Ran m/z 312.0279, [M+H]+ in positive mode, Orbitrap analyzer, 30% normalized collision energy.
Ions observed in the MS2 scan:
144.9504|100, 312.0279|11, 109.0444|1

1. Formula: C14H14ClNOS2
2. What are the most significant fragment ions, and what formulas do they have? 144.9504 C5H2ClOS+
3. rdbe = 8
4. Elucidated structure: s1c(Cl)ccc1C(=O)N1CCC(c2ccsc2)CC1
